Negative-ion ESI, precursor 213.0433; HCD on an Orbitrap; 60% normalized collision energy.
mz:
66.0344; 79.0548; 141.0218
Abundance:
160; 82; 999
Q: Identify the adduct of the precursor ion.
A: [M-H]-
Q: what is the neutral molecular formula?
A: C9H11ClN2O2
Q: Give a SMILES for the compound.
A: CC(C(=O)O)n1cc(Cl)c(C2CC2)n1
Q: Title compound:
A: 2-(4-chloro-3-cyclopropyl-1H-pyrazol-1-yl)propanoic acid
